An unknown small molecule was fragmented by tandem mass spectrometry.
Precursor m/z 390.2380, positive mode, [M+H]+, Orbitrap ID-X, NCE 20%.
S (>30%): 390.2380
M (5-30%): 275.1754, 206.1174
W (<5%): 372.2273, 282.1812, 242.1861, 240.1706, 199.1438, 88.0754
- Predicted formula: C21H31N3O4
- What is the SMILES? COCCN1CCC(N2CCCN(C(=O)COc3cccc(C)c3)CC2)C1=O
- Any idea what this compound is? 1-(2-METHOXYETHYL)-3-{4-[2-(3-METHYLPHENOXY)ACETYL]-1,4-DIAZEPAN-1-YL}PYRROLIDIN-2-ONE
